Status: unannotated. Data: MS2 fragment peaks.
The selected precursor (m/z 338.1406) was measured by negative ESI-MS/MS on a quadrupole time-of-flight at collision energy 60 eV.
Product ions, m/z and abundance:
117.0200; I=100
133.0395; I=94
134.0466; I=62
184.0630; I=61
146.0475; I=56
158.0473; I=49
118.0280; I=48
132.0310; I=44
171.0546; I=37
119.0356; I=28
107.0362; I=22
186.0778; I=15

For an [M-H]- ion, the uncharged species has mass 338.1406 + 1.0073 = 339.1479 Da.
Of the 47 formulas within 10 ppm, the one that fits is C13H21N7O2S (+0.4 ppm, RDBE 7).
Key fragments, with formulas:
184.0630 C9H6N5-, loss of C4H14N2O2S
158.0473 C7H4N5-, loss of C6H16N2O2S
146.0475 C6H4N5-, loss of C7H16N2O2S
134.0466 C5H4N5-, loss of C8H16N2O2S; deprotonated adenine
132.0310 C5H2N5-, loss of C8H18N2O2S
119.0356 C5H3N4-, loss of C8H17N3O2S
117.0200 C5HN4-, loss of C8H19N3O2S
Interpreted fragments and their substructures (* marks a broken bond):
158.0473 *C(*)CNc1ncnc2nc[nH]c12
146.0475 *CNc1ncnc2nc[nH]c12
134.0466 *Nc1ncnc2nc[nH]c12
132.0310 *Nc1ncnc2nc[nH]c12
Spectrum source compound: CN(C)S(=O)(=O)N1CCCCC1CNc1ncnc2nc[nH]c12, C13H21N7O2S.
